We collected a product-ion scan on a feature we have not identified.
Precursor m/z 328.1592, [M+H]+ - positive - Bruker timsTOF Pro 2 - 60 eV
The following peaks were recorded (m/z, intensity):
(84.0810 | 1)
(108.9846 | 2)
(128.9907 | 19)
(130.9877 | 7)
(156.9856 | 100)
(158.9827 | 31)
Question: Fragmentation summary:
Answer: 156.9856 C7H3ClFO+; 128.9907 C6H3ClF+
Question: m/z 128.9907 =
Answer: C6H3ClF+
Question: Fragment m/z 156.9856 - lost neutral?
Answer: C9H21N3
Question: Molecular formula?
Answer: C16H23ClFN3O
Question: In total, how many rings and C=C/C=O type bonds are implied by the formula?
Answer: 6
Question: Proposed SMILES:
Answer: CCN1CCN(CCCNC(=O)c2ccc(F)cc2Cl)CC1
Question: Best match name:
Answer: 2-chloro-N-[3-(4-ethylpiperazin-1-yl)propyl]-4-fluorobenzamide
